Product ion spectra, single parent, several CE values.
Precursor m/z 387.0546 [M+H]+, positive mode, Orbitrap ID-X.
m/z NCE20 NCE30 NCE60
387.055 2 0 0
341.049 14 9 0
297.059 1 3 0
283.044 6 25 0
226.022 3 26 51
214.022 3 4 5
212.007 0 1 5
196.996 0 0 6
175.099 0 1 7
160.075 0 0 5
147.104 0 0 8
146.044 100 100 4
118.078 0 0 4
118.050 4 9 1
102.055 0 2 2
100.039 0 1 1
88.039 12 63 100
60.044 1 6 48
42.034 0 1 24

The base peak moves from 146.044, C5H8NO4+, at the lowest energy to 88.039, C3H6NO2+, at the highest.
What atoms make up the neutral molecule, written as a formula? C15H19BrN2O5
Suggested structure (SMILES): Cc1cc(C)c(NC(=O)CN(CC(=O)O)CC(=O)O)c(C)c1Br
Any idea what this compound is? Mebrofenin
